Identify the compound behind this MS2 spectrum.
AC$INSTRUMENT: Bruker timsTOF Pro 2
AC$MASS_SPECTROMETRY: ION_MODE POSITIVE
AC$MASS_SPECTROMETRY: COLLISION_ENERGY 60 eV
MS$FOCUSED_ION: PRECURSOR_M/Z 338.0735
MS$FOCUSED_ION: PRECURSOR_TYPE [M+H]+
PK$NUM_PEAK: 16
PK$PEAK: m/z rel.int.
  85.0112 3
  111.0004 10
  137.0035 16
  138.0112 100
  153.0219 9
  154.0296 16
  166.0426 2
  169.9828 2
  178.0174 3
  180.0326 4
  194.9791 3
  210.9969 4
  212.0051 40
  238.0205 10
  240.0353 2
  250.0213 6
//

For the [M+H]+ case the neutral comes to 338.0735 - 1.0073 = 337.0662 Da.
formula_candidates=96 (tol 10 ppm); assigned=C15H16ClN3O2S; error=+3.1 ppm; rdbe=9
Explaining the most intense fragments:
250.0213 C11H9ClN3S+, loss of C4H8O2
238.0205 C10H9ClN3S+, loss of C5H8O2
212.0051 C8H7ClN3S+, loss of C7H10O2
180.0326 C8H7ClN3+, loss of C7H10O2S
178.0174 C8H5ClN3+, loss of C7H12O2S
111.0004 C4H3N2S+, loss of C11H14ClNO2
Taken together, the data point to CCn1c(SCC2CCC(=O)O2)nnc1-c1cccc(Cl)c1 (C15H16ClN3O2S).
